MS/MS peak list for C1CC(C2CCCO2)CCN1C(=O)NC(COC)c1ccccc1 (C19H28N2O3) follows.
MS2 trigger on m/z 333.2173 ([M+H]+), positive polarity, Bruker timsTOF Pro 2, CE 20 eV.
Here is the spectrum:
135.081: 13 C9H11O+
138.128: 27 C9H16N+
156.139: 51 C9H18NO+
182.118: 100 C10H16NO2+
199.145: 30 C10H19N2O2+
301.192: 14 C18H25N2O2+
333.218: 44 C19H29N2O3+
